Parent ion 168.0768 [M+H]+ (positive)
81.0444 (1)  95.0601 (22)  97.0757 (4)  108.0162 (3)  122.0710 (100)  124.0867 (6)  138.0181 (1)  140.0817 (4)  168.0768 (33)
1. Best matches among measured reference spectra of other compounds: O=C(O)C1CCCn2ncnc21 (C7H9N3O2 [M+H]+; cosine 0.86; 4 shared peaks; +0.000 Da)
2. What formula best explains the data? C7H9N3O2
3. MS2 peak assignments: 124.0867 C6H10N3+; 122.0710 C6H8N3+; 95.0601 C5H7N2+
4. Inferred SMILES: CNc1nc(C)cc(C(=O)O)n1
5. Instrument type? Orbitrap ID-X
6. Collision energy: 20% (normalized)
